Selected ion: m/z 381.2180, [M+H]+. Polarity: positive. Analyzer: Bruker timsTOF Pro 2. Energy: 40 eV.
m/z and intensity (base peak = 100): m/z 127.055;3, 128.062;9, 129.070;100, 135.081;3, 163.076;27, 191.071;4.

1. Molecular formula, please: C23H28N2O3
2. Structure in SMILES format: c12cc(OC)ccc1OCC(C(=O)NCC1(N(C)C)Cc3ccccc3C1)C2
3. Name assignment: N-{[2-(dimethylamino)-2,3-dihydro-1H-inden-2-yl]methyl}-6-methoxy-3,4-dihydro-2H-1-benzopyran-3-carboxamide
